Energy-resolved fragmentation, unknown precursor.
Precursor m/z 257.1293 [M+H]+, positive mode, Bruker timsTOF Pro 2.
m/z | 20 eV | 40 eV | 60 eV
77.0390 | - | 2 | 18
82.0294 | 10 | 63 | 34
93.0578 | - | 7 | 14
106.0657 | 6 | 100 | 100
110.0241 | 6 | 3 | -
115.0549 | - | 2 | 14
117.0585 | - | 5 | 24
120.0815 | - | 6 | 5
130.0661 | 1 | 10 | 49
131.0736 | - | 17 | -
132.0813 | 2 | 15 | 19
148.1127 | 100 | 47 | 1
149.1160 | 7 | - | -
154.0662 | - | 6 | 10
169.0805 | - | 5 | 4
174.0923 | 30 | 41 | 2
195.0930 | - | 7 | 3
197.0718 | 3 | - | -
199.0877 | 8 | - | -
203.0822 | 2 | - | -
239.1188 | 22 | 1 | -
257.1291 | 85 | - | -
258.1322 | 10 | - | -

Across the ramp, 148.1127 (C10H14N+) is the base peak at the low end and 106.0657 (C7H8N+) at the high end.
Q: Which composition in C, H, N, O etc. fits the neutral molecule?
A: C15H16N2O2
Q: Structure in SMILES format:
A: CC1(C)Cc2ccccc2N1C(=O)Cc1ccon1
Q: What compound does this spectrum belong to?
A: 1-(2,2-dimethyl-2,3-dihydro-1H-indol-1-yl)-2-(1,2-oxazol-3-yl)ethan-1-one
